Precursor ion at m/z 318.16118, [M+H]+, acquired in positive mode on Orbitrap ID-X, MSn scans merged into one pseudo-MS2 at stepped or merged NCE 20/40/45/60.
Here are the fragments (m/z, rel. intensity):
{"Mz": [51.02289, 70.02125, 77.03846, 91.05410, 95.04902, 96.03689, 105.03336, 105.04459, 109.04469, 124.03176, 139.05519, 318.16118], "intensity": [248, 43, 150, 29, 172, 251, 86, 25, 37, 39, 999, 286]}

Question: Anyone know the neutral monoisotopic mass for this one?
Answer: 317.1540
Question: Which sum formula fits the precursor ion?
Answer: C17H21FN3O2+
Question: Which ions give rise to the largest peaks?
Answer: 139.05519 C8H8FO+, 96.03689 C6H5F+, 95.04902 C6H7O+, 77.03846 C6H5+, 51.02289 C4H3+
Question: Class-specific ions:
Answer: 109.04469 = fluorobenzyl; 91.05410 = benzyl/tropylium; 77.03846 = phenyl
Question: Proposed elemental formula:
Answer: C17H20FN3O2
Question: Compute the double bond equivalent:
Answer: 9
Question: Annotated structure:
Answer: COc1ccc(Cn2cc3c(n2)CC(C)(C)CNC3=O)cc1F
